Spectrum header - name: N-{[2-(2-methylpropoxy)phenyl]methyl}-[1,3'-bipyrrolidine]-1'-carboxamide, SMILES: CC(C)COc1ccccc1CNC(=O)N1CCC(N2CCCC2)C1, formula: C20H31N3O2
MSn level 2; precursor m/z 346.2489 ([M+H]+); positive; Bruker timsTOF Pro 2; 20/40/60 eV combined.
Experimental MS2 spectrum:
**High (30-100%)** 107.0501 163.1124 346.2498
**Mid (5-30%)** 77.0401 91.0555 109.0657 113.1086 121.0659 139.0876 167.1188 182.1297 303.2443
CCS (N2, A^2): 184.0
